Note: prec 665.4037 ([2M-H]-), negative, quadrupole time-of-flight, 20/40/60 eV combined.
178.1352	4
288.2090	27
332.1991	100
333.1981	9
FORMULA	C18H27N3O3
GROUPS	carboxylic acid; pyrrolidine; pyrimidine
SMILES	Cc1nc(C(C)(C)C)nc(N2CC3COCCC3(C(=O)O)C2)c1C
